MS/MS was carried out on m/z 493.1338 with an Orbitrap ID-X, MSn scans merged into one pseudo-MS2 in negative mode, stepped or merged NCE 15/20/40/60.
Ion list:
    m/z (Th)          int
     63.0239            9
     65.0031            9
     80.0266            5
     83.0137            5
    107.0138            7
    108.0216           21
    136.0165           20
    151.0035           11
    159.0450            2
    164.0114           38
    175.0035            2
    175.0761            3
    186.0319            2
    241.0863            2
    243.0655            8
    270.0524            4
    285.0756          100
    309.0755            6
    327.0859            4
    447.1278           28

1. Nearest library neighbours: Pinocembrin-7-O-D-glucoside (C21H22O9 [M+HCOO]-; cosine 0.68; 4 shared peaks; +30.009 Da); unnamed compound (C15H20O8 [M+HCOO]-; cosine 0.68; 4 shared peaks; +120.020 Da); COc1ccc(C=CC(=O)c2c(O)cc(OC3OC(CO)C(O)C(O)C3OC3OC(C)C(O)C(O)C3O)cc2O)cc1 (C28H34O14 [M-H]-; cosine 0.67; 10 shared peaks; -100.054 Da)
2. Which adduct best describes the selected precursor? [M+HCOO]-
3. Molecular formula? C22H24O10
4. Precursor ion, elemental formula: C23H25O12-
5. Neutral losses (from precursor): CH2O2 (formic acid from the adduct) to 447.1278
6. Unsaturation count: 11
7. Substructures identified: ketone, phenol, alcohol, methoxy, glycoside, benzene ring
8. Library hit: Isosakuranin
9. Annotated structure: COc1ccc(C2CC(=O)c3c(O)cc(OC4OC(CO)C(O)C(O)C4O)cc3O2)cc1
10. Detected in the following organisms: Prunus verecunda, Prunus leveilleana, among others
